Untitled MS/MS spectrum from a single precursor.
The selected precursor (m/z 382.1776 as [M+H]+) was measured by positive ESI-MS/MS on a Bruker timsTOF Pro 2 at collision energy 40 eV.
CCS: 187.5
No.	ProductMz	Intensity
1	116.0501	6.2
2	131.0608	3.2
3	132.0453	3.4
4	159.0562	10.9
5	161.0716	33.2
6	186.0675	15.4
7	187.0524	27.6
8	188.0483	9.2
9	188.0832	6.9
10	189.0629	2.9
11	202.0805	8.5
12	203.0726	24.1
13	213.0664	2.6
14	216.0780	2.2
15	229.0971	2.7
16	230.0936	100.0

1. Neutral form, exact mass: 381.1689
2. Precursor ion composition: C21H24N3O4+
3. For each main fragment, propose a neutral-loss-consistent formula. 230.0936 C12H12N3O2+; 186.0675 C10H8N3O+; 161.0716 C9H9N2O+
4. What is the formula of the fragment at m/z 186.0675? C10H8N3O+
5. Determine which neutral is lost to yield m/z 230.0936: C9H12O2
6. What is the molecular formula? C21H23N3O4
7. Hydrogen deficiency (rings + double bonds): 12
8. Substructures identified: amide, pyridine, morpholine, furan
9. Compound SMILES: O1CCN(C(=O)c2cc(C3CC3)nc3onc(C(C)C)c23)C(c2ccco2)C1
10. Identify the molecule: 4-[6-cyclopropyl-3-(propan-2-yl)-[1,2]oxazolo[5,4-b]pyridine-4-carbonyl]-3-(furan-2-yl)morpholine
